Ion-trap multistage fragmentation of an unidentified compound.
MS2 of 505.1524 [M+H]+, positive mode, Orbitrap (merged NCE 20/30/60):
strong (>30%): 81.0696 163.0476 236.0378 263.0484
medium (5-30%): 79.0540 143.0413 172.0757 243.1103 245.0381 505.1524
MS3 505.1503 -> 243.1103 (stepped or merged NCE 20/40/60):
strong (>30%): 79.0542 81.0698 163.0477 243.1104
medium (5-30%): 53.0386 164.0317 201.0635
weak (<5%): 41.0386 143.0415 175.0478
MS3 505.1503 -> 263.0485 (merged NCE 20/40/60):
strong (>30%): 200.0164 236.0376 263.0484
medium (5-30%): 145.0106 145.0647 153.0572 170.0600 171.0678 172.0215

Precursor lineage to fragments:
C24H24F3N4O3S+ -(C12H10N2O3S)-> C12H14F3N2+
C24H24F3N4O3S+ -(C12H13F3N2)-> C12H11N2O3S+
formula: C24H23F3N4O3S
name: CCR6 inhibitor 1
smiles: NC(=O)c1cc(-c2ccc(S(=O)(=O)C3CCC(Nc4ccc(C(F)(F)F)cn4)CC3)cc2)ccn1
